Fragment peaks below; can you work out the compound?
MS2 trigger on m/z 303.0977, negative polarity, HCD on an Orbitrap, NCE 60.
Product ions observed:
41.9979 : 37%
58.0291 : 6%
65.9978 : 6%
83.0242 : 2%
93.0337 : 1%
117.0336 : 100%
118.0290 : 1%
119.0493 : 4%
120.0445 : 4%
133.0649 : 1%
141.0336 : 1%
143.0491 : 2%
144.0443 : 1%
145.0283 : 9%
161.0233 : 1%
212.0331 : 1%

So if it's [M-H]-, the molecule itself is 303.0977 + 1.0073 = 304.1050 Da.
Got 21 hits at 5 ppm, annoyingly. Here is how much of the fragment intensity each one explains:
C9H17N6O4P +0.3 ppm, 100%
C16H17FN2OS +1.4 ppm, 94%
C13H18F2N2O2S -2.4 ppm, 99%
C15H16N2O5 -3.1 ppm, 100%
C13H15F3N2O3 +4.9 ppm, 99%
Parsimony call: C15H16N2O5 (-3.1 ppm, RDBE 9) beats C9H17N6O4P, which covers the fragments equally but needs more heteroatom kinds.
Major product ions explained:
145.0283 C9H5O2-, loss of C6H10N2O3
117.0336 C8H5O-, loss of C7H10N2O4
65.9978 C3NO-, loss of C12H15NO4
58.0291 C2H4NO-, loss of C13H11NO4
41.9979 CNO-, loss of C14H15NO4; cyanate
Fragmentation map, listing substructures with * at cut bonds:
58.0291 *N(*)C(C)=O
The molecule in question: (Chimeric precursor selection) (C15H16N2O5), SMILES COC(=O)C1C2c3ccccc3OC1(C)NC(=O)N2C(C)=O.
Heads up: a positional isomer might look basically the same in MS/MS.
